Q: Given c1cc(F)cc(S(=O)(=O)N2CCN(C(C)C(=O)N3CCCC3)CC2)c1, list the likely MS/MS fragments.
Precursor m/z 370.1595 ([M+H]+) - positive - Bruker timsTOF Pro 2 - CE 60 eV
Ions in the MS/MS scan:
mz_array <- c(68.050, 69.045, 70.066, 82.065, 83.061, 83.073, 84.068, 84.081, 85.089, 95.030, 96.068, 97.076, 100.076, 111.092, 112.099, 113.107, 271.092)
intensity_array <- c(5, 3, 18, 7, 11, 7, 17, 43, 6, 5, 4, 100, 2, 39, 21, 7, 53)
annotation <- c("C4H6N+", "C3H5N2+", "C4H8N+", "C5H8N+", "C4H7N2+", "C5H9N+", "C4H8N2+", "C5H10N+", "C5H11N+", "C6H4F+", "C5H8N2+", "C5H9N2+", "C5H10NO+", "C6H11N2+", "C6H12N2+", "C6H13N2+", "C12H16FN2O2S+")
Ion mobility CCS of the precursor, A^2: 189.3
